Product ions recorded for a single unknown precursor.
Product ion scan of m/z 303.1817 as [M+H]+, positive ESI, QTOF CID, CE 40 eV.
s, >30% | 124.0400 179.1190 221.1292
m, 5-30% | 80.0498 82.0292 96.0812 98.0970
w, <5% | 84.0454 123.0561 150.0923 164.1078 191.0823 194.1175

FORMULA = C16H22N4O2
SMILES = Cc1cnn(CC2CCCCN2C(=O)c2c(C)noc2C)c1
NAME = 1-(3,5-dimethyl-1,2-oxazole-4-carbonyl)-2-[(4-methyl-1H-pyrazol-1-yl)methyl]piperidine
